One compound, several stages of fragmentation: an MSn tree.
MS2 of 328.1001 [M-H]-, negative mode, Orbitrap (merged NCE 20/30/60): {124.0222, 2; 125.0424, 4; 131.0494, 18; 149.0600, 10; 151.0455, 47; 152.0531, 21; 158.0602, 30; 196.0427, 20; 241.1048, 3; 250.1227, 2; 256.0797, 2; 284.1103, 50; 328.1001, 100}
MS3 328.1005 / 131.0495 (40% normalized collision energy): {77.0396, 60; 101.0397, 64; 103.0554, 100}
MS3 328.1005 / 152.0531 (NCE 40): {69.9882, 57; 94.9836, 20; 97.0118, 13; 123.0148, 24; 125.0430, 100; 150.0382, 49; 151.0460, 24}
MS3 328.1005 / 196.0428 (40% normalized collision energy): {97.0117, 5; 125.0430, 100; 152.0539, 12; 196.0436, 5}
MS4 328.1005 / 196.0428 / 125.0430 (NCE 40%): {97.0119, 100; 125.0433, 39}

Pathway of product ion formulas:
C18H18NO3S-, minus C9H11NO2S gives C9H7O-
C18H18NO3S-, minus C10H8O3 gives C8H10NS-
C18H18NO3S-, minus C9H8O gives C9H10NO2S-, minus C2HNO2 gives C7H9S-
Question: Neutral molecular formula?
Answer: C18H19NO3S
Question: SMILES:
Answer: O=C(CCc1ccccc1)Nc1sc2c(c1C(=O)O)CCCC2
